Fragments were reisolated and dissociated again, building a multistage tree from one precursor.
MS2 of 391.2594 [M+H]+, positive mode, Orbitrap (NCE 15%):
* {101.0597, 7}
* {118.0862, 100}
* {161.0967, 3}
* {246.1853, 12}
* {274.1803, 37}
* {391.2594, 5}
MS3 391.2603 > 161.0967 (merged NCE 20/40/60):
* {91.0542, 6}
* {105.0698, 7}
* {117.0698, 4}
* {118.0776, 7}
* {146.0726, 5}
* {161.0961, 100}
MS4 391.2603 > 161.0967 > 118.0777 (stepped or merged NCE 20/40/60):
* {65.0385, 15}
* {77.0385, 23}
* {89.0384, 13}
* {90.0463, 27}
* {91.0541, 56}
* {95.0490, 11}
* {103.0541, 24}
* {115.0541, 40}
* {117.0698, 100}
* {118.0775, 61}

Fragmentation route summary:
C22H35N2O4+ -(C11H22N2O3)-> C11H13O+ -(C2H3O)-> C9H10+
{"formula": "C22H34N2O4", "smiles": "COC(=O)CCCNC(=O)C(CC(C)C)NC(=O)c1ccc(C(C)(C)C)cc1"}
